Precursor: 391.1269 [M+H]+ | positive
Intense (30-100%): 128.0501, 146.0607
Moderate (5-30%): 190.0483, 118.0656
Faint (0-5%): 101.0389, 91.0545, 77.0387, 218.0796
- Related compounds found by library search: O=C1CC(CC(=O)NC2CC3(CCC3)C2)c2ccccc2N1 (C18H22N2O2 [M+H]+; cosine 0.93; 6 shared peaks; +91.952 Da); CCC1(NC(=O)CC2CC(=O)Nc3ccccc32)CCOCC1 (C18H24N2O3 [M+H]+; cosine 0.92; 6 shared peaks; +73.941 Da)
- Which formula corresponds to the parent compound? C20H17F3N2O3
- Any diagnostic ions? 91.0545 = benzyl/tropylium
- Determine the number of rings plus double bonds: 12
- Compound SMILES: O=C1CC(C(=O)N2CCCc3cc(OC(F)(F)F)ccc32)c2ccccc2N1
- MS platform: Bruker timsTOF Pro 2
- Collision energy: 60 eV
- CCS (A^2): 183.8
